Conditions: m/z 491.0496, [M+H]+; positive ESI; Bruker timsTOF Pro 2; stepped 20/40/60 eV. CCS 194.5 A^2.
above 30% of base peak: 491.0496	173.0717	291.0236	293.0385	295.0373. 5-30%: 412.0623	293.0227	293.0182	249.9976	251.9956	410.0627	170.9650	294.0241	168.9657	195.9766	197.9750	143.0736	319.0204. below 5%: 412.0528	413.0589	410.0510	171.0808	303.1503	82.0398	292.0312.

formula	C19H19BrN6O3S
smiles	NS(=O)(=O)c1ccc(NC(=O)N2CCn3c(Cc4cccc(Br)c4)nnc3C2)cc1
